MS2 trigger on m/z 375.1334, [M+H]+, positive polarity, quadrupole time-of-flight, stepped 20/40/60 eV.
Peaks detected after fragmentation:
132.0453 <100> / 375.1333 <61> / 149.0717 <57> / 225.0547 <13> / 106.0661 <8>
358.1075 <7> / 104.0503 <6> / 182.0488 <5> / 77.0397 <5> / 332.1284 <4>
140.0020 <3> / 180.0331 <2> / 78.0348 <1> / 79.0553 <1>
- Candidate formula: C17H19ClN6O2
- Annotated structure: NC(=O)Nc1cccc(CNC(=O)c2nc(N3CCCC3)ncc2Cl)c1
